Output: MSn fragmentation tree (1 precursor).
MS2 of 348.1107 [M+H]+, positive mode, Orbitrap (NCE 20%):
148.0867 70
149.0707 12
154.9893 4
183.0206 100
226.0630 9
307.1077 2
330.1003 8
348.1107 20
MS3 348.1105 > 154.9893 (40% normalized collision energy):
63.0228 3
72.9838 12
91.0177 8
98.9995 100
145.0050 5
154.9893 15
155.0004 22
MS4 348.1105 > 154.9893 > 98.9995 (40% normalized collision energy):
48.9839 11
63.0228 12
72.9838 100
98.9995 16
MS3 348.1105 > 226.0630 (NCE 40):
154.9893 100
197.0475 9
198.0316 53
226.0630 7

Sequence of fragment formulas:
C17H19ClN3O3+ -(C10H15N3O)-> C7H4ClO2+ -(C2O2)-> C5H4Cl+
C17H19ClN3O3+ -(C6H6N2O)-> C11H13ClNO2+
Write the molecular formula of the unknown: C17H18ClN3O3
What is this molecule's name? N-{2-[(3-chloro-4-ethoxybenzoyl)amino]ethyl}-2-pyridinecarboxamide
Structure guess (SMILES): N(CCNC(=O)c1ccccn1)C(=O)c1ccc(OCC)c(Cl)c1
